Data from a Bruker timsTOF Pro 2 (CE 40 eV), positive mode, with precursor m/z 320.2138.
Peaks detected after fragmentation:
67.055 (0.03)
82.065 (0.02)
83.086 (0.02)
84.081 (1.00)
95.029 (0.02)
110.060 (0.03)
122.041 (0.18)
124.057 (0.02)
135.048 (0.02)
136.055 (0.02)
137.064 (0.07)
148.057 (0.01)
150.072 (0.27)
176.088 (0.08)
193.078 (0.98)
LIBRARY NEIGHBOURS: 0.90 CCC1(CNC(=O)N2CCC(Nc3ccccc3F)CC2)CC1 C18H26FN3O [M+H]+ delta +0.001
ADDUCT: [M+H]+
FORMULA: C18H26FN3O
RDBE: 7
GROUPS: aniline nitrogen, urea, benzene ring, piperidine, aryl fluoride
SMILES: O=C(NCC1CCCC1)N1CCC(Nc2ccc(F)cc2)CC1
